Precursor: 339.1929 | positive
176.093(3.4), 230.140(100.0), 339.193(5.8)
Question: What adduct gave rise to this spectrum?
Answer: [M+H]+
Question: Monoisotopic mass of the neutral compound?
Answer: 338.1855
Question: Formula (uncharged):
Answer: C18H22N6O
Question: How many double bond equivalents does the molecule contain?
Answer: 11
Question: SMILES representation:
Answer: c1ccc(C)nc1OCC1CCCN(c2ncnc3c2ncn3C)C1
Question: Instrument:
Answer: Orbitrap ID-X
Question: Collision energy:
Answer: NCE 20
